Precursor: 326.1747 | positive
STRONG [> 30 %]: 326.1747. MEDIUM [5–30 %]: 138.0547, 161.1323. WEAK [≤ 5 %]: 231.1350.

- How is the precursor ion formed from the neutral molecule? [M+H]+
- Which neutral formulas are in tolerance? C12H27N3O5S (+0.9 ppm), C20H23NO3 (-1.1 ppm), C14H29Cl2N3O (-4.1 ppm); 16 CHNOPSFCl formulas within 5 ppm
- Empirical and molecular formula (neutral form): C20H23NO3
- Can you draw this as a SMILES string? CC(C)Cc1ccc(C(C)C(=O)Nc2ccc3c(c2)OCO3)cc1
- MS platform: Orbitrap ID-X
- Which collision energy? NCE 20%
